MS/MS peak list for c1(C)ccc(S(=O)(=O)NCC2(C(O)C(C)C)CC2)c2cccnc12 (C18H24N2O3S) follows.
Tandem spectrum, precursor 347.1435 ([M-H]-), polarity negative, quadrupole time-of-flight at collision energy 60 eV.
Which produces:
157.0773:100 142.0666:36[C10H8N-] 221.0403:24 158.0609:12 77.9655:7[NO2S-] 79.9810:5[H2NO2S-] 64.9703:2[HO2S-] 206.0288:2[C10H8NO2S-]
CCS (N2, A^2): 180.8
